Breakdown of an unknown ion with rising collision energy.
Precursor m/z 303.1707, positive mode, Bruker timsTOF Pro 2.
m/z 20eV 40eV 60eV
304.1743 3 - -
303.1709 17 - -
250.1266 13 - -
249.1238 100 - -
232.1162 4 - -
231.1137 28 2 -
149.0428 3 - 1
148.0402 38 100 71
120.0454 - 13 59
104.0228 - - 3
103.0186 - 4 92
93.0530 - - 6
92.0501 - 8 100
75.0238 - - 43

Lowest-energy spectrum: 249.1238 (C13H17N2O3+) on top. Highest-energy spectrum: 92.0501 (C6H6N+) on top.
{"adduct": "[M+H]+", "fragments": "249.1238 C13H17N2O3+; 231.1137 C13H15N2O2+; 148.0402 C8H6NO2+; 120.0454 C7H6NO+; 103.0186 C7H3O+; 92.0501 C6H6N+; 75.0238 C6H3+", "formula": "C17H22N2O3", "smiles": "NC(=O)c1cccc(C(=O)N2CCCC(OCC3CC3)C2)c1"}
